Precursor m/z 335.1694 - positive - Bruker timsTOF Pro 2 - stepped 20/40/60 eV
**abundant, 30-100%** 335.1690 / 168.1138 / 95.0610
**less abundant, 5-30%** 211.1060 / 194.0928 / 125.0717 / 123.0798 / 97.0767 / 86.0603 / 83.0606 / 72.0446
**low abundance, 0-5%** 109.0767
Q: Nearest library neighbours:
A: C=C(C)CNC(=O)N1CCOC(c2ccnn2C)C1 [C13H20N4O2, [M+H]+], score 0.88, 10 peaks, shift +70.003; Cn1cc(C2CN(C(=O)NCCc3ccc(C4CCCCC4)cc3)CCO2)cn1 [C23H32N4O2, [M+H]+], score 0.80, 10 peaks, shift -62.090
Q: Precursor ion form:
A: [M+H]+
Q: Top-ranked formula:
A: C14H21F3N4O2
Q: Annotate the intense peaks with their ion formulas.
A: 211.1060 C8H14F3N2O+, 194.0928 C9H12N3O2+, 97.0767 C5H9N2+, 86.0603 C4H8NO+, 83.0606 C4H7N2+, 72.0446 C3H6NO+
Q: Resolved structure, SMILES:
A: CC(C)C(NC(=O)N1CCOC(c2ccnn2C)C1)C(F)(F)F
